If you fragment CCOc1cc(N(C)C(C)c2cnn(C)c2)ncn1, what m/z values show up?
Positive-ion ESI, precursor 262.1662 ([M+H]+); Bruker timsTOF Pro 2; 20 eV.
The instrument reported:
Masse 262.1663, Int. 5
Masse 154.0980, Int. 100
Masse 126.0666, Int. 38
Masse 109.0765, Int. 20
